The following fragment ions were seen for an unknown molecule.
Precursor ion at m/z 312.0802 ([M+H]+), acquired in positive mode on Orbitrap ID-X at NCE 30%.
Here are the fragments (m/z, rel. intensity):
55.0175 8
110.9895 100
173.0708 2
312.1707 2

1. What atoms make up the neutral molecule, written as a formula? C16H13N3O2S
2. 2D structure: O=C(c1cccs1)N1CC(c2nc(-c3ccccc3)no2)C1
